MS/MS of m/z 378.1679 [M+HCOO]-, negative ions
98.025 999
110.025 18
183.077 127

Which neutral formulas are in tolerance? C18H19N7 (-1.5 ppm), C17H23N3O4 (+2.5 ppm), C16H28ClNO4 (-3.0 ppm), C11H24N7O3P (+5.6 ppm), C15H22F3N3O2 (+9.9 ppm); 33 CHNOPSFCl formulas within 10 ppm. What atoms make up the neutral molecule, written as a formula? C17H23N3O4. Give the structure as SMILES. CCOc1ccc(N2CC(C(=O)NCCNC(C)=O)CC2=O)cc1. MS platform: Bruker timsTOF Pro 2. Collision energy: 40 eV. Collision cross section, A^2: 198.7.
